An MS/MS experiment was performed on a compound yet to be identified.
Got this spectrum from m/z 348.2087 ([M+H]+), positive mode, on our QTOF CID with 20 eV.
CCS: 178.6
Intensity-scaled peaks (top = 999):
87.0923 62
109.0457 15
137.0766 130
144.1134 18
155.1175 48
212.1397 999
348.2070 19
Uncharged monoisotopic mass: 347.2009
Elemental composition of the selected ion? C19H27FN3O2+
Which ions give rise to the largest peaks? 212.1397 C10H18N3O2+; 155.1175 C8H15N2O+; 137.0766 C9H10F+; 87.0923 C4H11N2+
Which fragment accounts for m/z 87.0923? C4H11N2+
Going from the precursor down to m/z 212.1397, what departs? C9H9F
Write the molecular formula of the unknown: C19H26FN3O2
What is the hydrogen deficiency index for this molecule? 8
List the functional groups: amide; secondary amine; benzene ring; piperazine; aryl fluoride
What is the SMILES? C1CC1C(=O)N1CCN(C(=O)CNC(C)(C)c2cccc(F)c2)CC1
